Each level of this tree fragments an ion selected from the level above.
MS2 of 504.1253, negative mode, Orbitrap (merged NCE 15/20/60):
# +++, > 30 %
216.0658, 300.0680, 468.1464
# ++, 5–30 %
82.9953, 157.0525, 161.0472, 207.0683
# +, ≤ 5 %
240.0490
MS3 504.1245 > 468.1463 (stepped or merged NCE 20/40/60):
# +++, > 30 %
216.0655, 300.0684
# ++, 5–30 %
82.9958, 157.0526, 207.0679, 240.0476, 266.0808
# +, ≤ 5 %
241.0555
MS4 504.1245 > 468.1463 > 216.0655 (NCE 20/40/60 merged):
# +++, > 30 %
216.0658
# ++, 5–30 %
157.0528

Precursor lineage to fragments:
C25H27ClNO6S- -(ClH)-> C25H26NO6S- -(C13H16O3S)-> C12H10NO3-
ADDUCT: [M+Cl]-
FORMULA: C25H27NO6S
CLASS: Quinolines and derivatives / Phenylquinolines
SMILES: COC(=O)C1=C(C)NC2=C(C(=O)CC(c3cccs3)C2)C1c1ccc(OC)c(OC)c1OC
